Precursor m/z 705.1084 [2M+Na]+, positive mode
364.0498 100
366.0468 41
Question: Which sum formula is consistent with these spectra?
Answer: C14H16ClN3O3S
Question: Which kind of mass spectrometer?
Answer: Bruker timsTOF Pro 2
Question: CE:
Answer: 20 eV
Question: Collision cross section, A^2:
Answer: 239.7
